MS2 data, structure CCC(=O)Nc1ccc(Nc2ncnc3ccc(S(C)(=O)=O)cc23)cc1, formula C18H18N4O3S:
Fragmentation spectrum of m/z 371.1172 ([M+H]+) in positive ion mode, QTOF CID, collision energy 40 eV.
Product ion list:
strong (>30%): 236.1066 371.1183
medium (5-30%): 248.1190 249.1262 263.0941 291.1254 315.0921 316.0865
